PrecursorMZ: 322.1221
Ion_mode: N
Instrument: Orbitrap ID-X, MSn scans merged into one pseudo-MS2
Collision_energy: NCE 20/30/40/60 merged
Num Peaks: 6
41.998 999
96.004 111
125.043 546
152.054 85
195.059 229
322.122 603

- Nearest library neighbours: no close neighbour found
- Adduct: [M-H]-
- Possible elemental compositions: C14H23ClFNO4 (-1.8 ppm), C13H23F2N3S2 (-2.4 ppm), C15H21N3O3S (-3.1 ppm), C15H18F5NO (-4.6 ppm); 21 CHNOPSFCl formulas within 5 ppm
- what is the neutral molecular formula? C15H21N3O3S
- Calculated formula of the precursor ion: C15H20N3O3S-
- Assign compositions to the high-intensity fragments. 195.059 C9H11N2OS-, 96.004 C5H4S-, 41.998 CNO-
- Product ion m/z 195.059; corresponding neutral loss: C6H9NO2
- Peaks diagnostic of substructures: 41.998 = cyanate
- Structure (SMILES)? NC(=O)C1(O)CCN(C(=O)c2scnc2C2CCCC2)CC1
